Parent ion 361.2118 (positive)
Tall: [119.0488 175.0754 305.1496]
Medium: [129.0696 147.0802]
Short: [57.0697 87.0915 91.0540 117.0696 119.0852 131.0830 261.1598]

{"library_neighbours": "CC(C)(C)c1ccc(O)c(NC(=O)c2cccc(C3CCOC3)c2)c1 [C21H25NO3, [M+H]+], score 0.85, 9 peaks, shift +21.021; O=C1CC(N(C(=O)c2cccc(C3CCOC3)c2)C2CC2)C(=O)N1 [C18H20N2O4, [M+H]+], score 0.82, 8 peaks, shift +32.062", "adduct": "[M+H]+", "neutral_mass": "360.2049", "candidate_formulas": "C20H28N2O4 (-1.1 ppm), C16H32F3O3P (+1.1 ppm), C12H30ClFN6O3 (-1.9 ppm); 22 CHNOPSFCl formulas within 5 ppm", "formula": "C20H28N2O4", "fragments": "305.1496 C16H21N2O4+; 175.0754 C11H11O2+; 147.0802 C10H11O+; 129.0696 C10H9+; 119.0488 C8H7O+", "neutral_losses": "C4H8 (butene) to 305.1496", "rdbe": "8", "smiles": "Cc1ccc(C(=O)CCC(=O)N2CCN(C(=O)OC(C)(C)C)CC2)cc1", "name": "tert-butyl 4-[4-(4-methylphenyl)-4-oxobutanoyl]piperazine-1-carboxylate", "instrument": "Orbitrap ID-X", "collision_energy": "merged NCE 15/20/60"}
